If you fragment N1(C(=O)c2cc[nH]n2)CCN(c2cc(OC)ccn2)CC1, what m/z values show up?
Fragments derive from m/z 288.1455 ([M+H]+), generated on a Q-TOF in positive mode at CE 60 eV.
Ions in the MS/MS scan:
dominant [>30%]: 94.0401 [C4H4N3+],95.0241 [C4H3N2O+]
intermediate [5-30%]: 93.0216,108.0447 [C6H6NO+],108.0684 [C6H8N2+],136.0630,137.0704 [C7H9N2O+],151.0872 [C8H11N2O+]
Collision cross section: 163.5
